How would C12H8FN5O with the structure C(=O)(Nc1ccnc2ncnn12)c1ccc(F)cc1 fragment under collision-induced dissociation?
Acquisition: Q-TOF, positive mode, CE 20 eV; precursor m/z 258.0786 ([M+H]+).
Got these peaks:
Major (>30%)	123.0246 [C7H4FO+],258.0791 [C12H9FN5O+]
Moderate (5-30%)	137.0463
Minor (<5%)	95.0295 [C6H4F+]
Collision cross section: 155.4
